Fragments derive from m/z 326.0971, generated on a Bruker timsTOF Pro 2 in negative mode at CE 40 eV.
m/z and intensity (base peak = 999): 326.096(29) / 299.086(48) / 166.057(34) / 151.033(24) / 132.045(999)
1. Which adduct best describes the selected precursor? [M-H]-
2. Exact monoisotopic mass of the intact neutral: 327.1041
3. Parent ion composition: C17H16N3O2S-
4. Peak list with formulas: 299.086 C16H15N2O2S-, 166.057 C8H10N2S-, 132.045 C8H6NO-
5. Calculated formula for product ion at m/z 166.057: C8H10N2S-
6. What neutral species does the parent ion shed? CHN (hydrogen cyanide) to 299.086
7. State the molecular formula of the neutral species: C17H17N3O2S
8. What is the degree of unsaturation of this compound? 11
9. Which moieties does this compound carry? amide, pyridine, furan, thiazole
10. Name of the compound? N-{4,4-dimethyl-4H,5H,6H-cyclopenta[d][1,3]thiazol-2-yl}-5-methylfuro[3,2-b]pyridine-2-carboxamide
11. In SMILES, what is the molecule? Cc1ccc2oc(C(=O)Nc3nc4c(s3)CCC4(C)C)cc2n1
